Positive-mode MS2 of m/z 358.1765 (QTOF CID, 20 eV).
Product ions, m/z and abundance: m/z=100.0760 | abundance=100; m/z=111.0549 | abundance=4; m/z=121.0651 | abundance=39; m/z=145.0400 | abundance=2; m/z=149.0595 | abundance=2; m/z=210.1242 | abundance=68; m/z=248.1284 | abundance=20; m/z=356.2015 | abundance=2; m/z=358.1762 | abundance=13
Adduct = [M+H]+
Precursor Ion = C19H24N3O4+
Fragments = 248.1284 C14H18NO3+, 210.1242 C10H16N3O2+, 121.0651 C8H9O+, 111.0549 C5H7N2O+, 100.0760 C5H10NO+
Formula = C19H23N3O4
Rdbe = 10
Groups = amide, methoxy, benzene ring, morpholine
Smiles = COc1cccc(CC(=O)N2CCOC(C)C2c2nc(C3CC3)no2)c1
